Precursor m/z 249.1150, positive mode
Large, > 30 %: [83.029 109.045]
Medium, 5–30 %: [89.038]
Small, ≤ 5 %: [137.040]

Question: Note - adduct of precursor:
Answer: [M+H]+
Question: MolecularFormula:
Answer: C12H13FN4O
Question: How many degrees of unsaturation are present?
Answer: 8
Question: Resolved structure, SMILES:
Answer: Cc1ccc(F)cc1C(=O)Nc1nnc(C)n1C
Question: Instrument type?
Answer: Bruker timsTOF Pro 2
Question: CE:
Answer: 60 eV
Question: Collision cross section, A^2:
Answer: 156.0
